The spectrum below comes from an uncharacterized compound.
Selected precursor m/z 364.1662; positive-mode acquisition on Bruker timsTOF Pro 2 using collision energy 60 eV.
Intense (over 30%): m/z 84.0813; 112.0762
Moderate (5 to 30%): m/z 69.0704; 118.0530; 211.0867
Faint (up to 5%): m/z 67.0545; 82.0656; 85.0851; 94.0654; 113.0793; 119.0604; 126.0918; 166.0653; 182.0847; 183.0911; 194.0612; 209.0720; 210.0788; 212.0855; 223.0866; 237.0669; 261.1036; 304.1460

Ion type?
[M+H]+
Based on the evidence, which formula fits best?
C21H21N3O3
Structural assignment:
CC(=O)N1CCCC(C(=O)Nc2ccc(-c3nc4ccccc4o3)cc2)C1
Library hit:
1-acetyl-N-[4-(1,3-benzoxazol-2-yl)phenyl]piperidine-3-carboxamide
